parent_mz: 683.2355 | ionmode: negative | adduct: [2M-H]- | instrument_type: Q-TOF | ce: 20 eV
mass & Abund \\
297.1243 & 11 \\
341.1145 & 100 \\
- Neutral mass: 342.1216
- Neutral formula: C18H18N2O5
- Compound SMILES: CCN(C(=O)c1ccc(C(=O)O)o1)C1CCN(c2ccccc2)C1=O
